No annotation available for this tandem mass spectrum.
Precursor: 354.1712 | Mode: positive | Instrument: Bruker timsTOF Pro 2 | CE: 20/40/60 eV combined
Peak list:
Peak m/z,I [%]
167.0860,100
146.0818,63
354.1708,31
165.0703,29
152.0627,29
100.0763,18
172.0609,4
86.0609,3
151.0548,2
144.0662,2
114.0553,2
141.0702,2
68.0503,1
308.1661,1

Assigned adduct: [M+H]+. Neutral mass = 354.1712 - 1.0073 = 353.1639 Da.
Only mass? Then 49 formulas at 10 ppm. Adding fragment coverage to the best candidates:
C12H28N5O3PS -3.2 ppm, 98%
C21H23NO4 +3.4 ppm, 100%
C11H21F2N7O4 +4.6 ppm, 89%
C15H24N5O3P +6.4 ppm, 88%
Best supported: C21H23NO4, mass error +3.4 ppm, RDBE 11.
Peak-by-peak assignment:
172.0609 C7H10NO4+, loss of C14H14
167.0860 C13H11+, loss of C8H13NO4
165.0703 C13H9+, loss of C8H15NO4
146.0818 C6H12NO3+, loss of C15H12O
100.0763 C5H10NO+, loss of C16H14O3
Parts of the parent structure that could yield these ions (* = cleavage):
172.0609 *C(=O)N1CCC(OC)(C(=O)O)C1
167.0860 *C(c1ccccc1)c1ccccc1
165.0703 *C(c1ccccc1)c1ccccc1
146.0818 *N1CCC(OC)(C(=O)O)C1
The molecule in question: 1-(3,3-diphenylpropanoyl)-3-methoxypyrrolidine-3-carboxylic acid (C21H23NO4), SMILES COC1(C(=O)O)CCN(C(=O)CC(c2ccccc2)c2ccccc2)C1.
